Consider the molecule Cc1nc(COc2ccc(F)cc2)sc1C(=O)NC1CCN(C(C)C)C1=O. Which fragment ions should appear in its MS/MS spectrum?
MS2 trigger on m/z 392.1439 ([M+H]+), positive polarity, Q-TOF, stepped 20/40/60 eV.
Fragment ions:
      Mass       Int.
---------------------
    69.987         15
    84.044         15
   111.014         36
   126.091         10
   139.009        100
   141.005          7
   222.039         10
   250.033         57
   252.032          4
   281.119          8
   374.133         24
   392.144         56
